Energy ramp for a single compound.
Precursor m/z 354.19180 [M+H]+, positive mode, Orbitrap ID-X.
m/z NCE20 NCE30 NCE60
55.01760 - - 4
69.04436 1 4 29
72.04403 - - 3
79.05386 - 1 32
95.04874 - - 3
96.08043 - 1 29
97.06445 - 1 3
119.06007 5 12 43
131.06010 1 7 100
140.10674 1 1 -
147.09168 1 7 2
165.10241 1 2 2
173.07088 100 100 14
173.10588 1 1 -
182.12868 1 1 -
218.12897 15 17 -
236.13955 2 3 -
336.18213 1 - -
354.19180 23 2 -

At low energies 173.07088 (C10H9N2O+) dominates the spectrum; 131.06010 (C8H7N2+) does so at high energies.
{"fragments": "218.12897 C12H16N3O+; 173.07088 C10H9N2O+; 131.06010 C8H7N2+; 119.06007 C7H7N2+; 96.08043 C6H10N+; 79.05386 C6H7+; 69.04436 C3H5N2+", "formula": "C19H23N5O2", "smiles": "O=C(CCn1ccc2cccnc21)NC1CC(Cn2cccn2)CC1O"}
